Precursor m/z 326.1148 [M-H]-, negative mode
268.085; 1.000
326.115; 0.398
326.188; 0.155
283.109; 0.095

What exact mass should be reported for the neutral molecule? 327.1219
Formula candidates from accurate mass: C17H17N3O4 (+0.5 ppm), C15H19F2N3OS (+1.2 ppm), C11H23Cl2N5O2 (-2.5 ppm), C13H21F3NO3P (+2.9 ppm), C14H18FN3O5 (-3.0 ppm); 24 CHNOPSFCl formulas within 5 ppm
Assigned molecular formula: C17H17N3O4
Report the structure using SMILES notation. c1(OCC(N)=O)ccc(NC(=O)c2cc(C3CC3)[nH]c(=O)c2)cc1
What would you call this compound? N-[4-(carbamoylmethoxy)phenyl]-6-cyclopropyl-2-oxo-1,2-dihydropyridine-4-carboxamide
Instrument: Orbitrap ID-X
Energy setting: NCE 20
